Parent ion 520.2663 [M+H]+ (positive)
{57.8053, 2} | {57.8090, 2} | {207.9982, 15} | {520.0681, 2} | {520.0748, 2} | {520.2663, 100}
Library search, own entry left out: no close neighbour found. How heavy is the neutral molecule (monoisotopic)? 519.2594. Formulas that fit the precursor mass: C27H33N7O4 (-0.7 ppm), C23H44ClF2NO5S (-1.3 ppm), C21H37F4N3O7 (+4.4 ppm); 106 CHNOPSFCl formulas within 5 ppm. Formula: C27H33N7O4. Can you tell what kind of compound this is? Benzenoids > Benzene and substituted derivatives > N-phenylureas. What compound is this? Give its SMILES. CNC(=O)Nc1ccc(-c2nc(N3CC4CCC(C3)O4)c3cnn(C4CCC5(CC4)OCCO5)c3n2)cc1. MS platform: Orbitrap ID-X. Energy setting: NCE 20%.
